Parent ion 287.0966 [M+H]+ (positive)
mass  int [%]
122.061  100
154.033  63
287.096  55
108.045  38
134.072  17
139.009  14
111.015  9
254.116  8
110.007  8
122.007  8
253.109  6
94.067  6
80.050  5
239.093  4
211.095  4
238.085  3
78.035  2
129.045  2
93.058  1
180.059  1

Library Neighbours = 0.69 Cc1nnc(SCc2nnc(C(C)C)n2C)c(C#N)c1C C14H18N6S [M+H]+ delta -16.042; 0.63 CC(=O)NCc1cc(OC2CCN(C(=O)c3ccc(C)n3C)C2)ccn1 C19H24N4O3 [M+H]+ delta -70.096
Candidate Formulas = C15H20Cl2O (+0.7 ppm), C8H13F3N4O4 (+1.5 ppm), C14H14N4OS (+1.7 ppm), C10H19FO6S (+2.4 ppm); 38 CHNOPSFCl formulas within 10 ppm
Formula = C14H14N4OS
Smiles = COc1ccc(CSc2nnc(C)c(C)c2C#N)cn1
Instrument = Bruker timsTOF Pro 2
Collision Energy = 20/40/60 eV combined
Ccs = 169.6
